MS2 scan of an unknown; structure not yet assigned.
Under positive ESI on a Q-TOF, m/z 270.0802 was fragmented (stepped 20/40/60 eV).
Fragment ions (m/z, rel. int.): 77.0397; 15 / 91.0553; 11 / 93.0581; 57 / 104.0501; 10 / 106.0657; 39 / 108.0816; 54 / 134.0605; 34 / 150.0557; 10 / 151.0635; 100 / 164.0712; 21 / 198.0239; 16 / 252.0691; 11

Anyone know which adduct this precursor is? [M+H]+. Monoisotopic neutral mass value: 269.0722. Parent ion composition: C12H16NO4S+. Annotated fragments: 151.0635 C8H9NO2+, 108.0816 C7H10N+, 93.0581 C6H7N+. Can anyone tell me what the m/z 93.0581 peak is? C6H7N+. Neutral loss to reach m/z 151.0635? C4H7O2S. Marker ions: 77.0397 = phenyl. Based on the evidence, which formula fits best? C12H15NO4S. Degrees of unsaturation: 6. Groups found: carboxylic acid; aniline nitrogen; sulfonamide; benzene ring. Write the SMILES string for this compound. C=CCCS(=O)(=O)Nc1cc(C)cc(C(=O)O)c1. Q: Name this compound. 3-(but-3-ene-1-sulfonamido)-5-methylbenzoic acid.
